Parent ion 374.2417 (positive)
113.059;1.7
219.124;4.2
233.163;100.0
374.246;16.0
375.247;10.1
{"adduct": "[M+Na]+", "neutral_mass": "351.2522", "formula": "C19H33N3O3", "fragments": "233.163 C12H22N2NaO+; 219.124 C11H18NNaO2+", "smiles": "O=C(NC1CCC(O)CC1)N1CCC(C(=O)N2CCCCCC2)CC1", "instrument": "Bruker timsTOF Pro 2", "collision_energy": "40 eV", "ccs": "198.5"}
